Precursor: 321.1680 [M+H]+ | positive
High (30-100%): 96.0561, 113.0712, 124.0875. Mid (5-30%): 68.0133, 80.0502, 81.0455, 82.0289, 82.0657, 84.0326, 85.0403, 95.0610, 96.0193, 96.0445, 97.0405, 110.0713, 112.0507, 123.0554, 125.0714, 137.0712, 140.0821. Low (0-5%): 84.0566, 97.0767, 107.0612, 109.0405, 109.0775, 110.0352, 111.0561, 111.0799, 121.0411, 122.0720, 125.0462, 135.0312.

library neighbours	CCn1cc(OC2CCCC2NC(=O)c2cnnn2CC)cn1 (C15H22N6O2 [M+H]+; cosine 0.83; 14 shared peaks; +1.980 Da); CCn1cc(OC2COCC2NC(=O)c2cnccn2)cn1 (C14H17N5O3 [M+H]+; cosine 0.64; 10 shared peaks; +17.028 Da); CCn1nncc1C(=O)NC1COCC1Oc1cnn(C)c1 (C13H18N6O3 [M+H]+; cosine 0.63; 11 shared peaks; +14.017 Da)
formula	C14H20N6O3
fragments	124.0875 C6H10N3+; 113.0712 C5H9N2O+; 96.0561 C4H6N3+
smiles	CCn1cc(OC2COCC2NC(=O)c2cnnn2CC)cn1
instrument	Bruker timsTOF Pro 2
collision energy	60 eV
ccs	174.8
